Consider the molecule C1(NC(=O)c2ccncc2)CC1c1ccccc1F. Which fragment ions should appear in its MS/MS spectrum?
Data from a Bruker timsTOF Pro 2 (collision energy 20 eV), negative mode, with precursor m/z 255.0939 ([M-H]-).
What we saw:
255.094 100 <C15H12FN2O-> / 78.036 30 / 235.088 28 <C15H11N2O-> / 208.077 22 <C14H10NO-> / 148.057 13 <C9H7FN-> / 128.050 12 <C9H6N-> / 156.045 10 <C10H6NO-> / 121.040 10 <C6H5N2O-> / 130.066 9 <C9H8N-> / 180.082 7
207.093 6 <C14H11N2-> / 133.045 6 <C9H6F->
